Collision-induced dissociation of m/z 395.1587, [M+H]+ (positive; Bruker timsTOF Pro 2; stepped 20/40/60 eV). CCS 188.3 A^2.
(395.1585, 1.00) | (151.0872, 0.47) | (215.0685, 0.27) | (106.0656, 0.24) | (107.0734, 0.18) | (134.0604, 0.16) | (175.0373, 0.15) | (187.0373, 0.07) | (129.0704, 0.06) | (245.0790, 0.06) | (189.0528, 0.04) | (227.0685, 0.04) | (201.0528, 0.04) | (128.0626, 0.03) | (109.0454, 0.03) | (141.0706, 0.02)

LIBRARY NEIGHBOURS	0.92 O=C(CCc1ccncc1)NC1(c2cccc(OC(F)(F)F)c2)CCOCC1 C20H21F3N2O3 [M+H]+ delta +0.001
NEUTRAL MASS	394.1504
FORMULA	C20H21F3N2O3
RDBE	10
SMILES	Cc1ccncc1CC(=O)NC1(c2cccc(OC(F)(F)F)c2)CCOCC1
